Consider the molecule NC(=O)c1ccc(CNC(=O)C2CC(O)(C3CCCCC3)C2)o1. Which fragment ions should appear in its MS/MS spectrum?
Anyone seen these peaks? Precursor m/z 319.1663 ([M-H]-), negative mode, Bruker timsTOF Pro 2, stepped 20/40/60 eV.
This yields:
mz,intensity,formula
68.050,35,C4H6N-
112.041,26,C5H6NO2-
121.041,633,C6H5N2O-
122.024,47,C6H4NO2-
125.096,25,C8H13O-
126.094,91,C7H12NO-
136.041,22,C7H6NO2-
139.051,999,C6H7N2O2-
178.124,183,C11H16NO-
193.062,27,C9H9N2O3-
206.121,29,C12H16NO2-
319.167,750,C17H23N2O4-
